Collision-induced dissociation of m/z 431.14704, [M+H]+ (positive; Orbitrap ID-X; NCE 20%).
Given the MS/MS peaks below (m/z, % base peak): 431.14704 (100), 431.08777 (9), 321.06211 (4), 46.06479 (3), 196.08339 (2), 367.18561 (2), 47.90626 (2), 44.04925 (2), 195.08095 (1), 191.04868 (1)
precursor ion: C17H22F3N6O2S+
formula: C17H21F3N6O2S
smiles: C1C2CN(c3nccc(C(F)(F)F)n3)CC2CN1S(=O)(=O)c1cn(CC)c(C)n1
